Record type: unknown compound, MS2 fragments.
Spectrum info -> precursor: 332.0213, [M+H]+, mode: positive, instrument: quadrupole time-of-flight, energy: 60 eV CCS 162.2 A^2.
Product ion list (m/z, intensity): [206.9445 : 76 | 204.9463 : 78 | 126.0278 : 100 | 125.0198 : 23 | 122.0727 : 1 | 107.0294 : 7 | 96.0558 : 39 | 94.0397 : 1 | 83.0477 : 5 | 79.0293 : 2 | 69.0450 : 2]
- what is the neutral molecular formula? C12H12BrF2N3O
- Which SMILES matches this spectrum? c1c(Br)cc(F)c(CNc2ccn(CCO)n2)c1F
